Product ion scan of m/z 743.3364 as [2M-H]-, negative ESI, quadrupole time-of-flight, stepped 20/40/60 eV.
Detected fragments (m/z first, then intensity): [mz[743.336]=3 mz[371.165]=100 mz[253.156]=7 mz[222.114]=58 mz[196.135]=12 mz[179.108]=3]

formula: C17H28N2O5S
fragments: 253.156 C13H21N2O3-, 222.114 C12H16NO3-, 196.135 C11H18NO2-
groups: carboxylic acid, sulfone, urea
smiles: CN(C(=O)NC(C(=O)O)C(C1CCC1)C1CCC1)C1CCS(=O)(=O)C1
name: 3,3-dicyclobutyl-2-{[(1,1-dioxo-1lambda6-thiolan-3-yl)(methyl)carbamoyl]amino}propanoic acid
